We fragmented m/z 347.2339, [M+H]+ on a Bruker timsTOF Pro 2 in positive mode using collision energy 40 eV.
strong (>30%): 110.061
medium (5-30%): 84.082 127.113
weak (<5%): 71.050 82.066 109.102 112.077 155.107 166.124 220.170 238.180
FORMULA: C20H30N2O3
SMILES: Cc1cnccc1OC1CCN(C(=O)C2CCCOC2C(C)C)CC1
